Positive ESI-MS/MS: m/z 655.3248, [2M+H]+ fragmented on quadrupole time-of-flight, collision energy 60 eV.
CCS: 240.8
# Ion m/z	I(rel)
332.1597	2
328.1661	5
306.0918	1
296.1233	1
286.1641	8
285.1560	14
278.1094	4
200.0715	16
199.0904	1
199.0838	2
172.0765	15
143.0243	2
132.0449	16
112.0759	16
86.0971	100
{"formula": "C18H21N3O3", "groups": "amide; urea; benzene ring; pyrrolidine; furan", "smiles": "CC1CCN(C(=O)NCc2cccc(NC(=O)c3ccco3)c2)C1"}
